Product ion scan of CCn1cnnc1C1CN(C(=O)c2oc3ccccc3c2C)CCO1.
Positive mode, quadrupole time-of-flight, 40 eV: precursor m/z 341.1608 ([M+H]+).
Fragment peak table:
high [> 30 %]: 159.045 [C10H7O2+]
mid [5–30 %]: 103.054 [C8H7+], 181.072 [C7H9N4O2+], 209.103 [C9H13N4O2+], 244.097 [C14H14NO3+]
low [≤ 5 %]: 140.082 [C6H10N3O+], 158.060 [C10H8NO+]
